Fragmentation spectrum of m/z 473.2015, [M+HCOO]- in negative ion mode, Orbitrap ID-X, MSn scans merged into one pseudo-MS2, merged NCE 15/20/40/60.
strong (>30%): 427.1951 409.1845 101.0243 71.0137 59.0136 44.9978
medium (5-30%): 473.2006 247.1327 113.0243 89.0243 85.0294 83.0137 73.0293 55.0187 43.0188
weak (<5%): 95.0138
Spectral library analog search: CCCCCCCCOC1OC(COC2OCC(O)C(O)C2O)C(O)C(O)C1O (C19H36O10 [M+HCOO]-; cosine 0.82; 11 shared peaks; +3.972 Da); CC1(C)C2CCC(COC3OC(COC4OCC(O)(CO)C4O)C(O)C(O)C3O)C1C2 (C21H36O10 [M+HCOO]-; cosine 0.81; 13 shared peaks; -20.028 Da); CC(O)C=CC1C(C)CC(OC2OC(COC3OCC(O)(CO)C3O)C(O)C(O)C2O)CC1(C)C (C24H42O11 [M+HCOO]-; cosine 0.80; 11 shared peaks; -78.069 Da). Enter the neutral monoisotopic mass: 428.2046. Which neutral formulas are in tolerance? C21H32O9 (-3.1 ppm), C20H30ClF5N2 (+3.6 ppm), C14H32N6O7S (-4.7 ppm); 63 CHNOPSFCl formulas within 5 ppm. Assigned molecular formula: C21H32O9. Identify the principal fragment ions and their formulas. 427.1951 C21H31O9-; 409.1845 C21H29O8-; 59.0136 C2H3O2-. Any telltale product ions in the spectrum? 113.0243 = hexuronic-acid or hexose ring fragment; 59.0136 = acetate or sugar cross-ring ion. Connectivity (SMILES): C=C1C(=O)OC2CC(C)=C(C(C)CCCOC3OC(CO)C(O)C(O)C3O)C(O)C12.
